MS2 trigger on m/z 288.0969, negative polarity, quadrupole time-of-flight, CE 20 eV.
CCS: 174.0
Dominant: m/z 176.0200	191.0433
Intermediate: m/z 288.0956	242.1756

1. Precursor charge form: [M-H]-
2. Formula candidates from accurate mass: C14H18ClF2NO (-1.1 ppm), C12H14F3N3O2 (+1.3 ppm), C10H19F3NO3P (-4.5 ppm), C15H13F2N3O (+5.2 ppm); 28 CHNOPSFCl formulas within 10 ppm
3. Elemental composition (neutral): C12H14F3N3O2
4. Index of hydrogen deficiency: 6
5. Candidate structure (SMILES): COc1cc(C(F)(F)F)ncc1NC(=O)NCC1CC1
